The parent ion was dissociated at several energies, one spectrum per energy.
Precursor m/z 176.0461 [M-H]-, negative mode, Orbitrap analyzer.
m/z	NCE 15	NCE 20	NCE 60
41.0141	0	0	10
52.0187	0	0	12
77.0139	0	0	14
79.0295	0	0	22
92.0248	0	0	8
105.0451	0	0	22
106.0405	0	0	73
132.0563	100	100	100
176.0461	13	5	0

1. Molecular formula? C8H7N3O2
2. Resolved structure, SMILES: Cc1nc2ncccn2c1C(=O)O
